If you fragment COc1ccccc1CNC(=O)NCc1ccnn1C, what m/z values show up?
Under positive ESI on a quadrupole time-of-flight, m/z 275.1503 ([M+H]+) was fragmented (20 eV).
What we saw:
```text
83.061 | 6 C4H7N2+
91.055 | 8 C7H7+
93.071 | 4 C7H9+
95.061 | 5 C5H7N2+
121.065 | 100 C8H9O+
138.067 | 31 C6H8N3O+
203.118 | 4
215.119 | 3
275.151 | 22 C14H19N4O2+
```
